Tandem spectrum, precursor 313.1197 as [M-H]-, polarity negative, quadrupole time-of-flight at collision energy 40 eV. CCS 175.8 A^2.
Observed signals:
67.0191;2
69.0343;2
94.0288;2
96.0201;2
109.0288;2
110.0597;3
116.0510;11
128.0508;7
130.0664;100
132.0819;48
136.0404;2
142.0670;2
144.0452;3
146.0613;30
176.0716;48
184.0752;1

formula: C17H18N2O4
smiles: Cc1noc(C)c1CC(=O)N1CC(CC(=O)O)c2ccccc21
name: 2-{1-[2-(3,5-dimethyl-1,2-oxazol-4-yl)acetyl]-2,3-dihydro-1H-indol-3-yl}acetic acid
